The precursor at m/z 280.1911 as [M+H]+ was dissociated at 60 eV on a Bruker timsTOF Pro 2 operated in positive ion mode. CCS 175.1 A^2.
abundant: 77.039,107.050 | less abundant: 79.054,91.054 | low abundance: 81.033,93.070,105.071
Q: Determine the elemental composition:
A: C16H25NO3
Q: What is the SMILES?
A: CC(C)COc1cccc(CNC(C(=O)O)C(C)C)c1
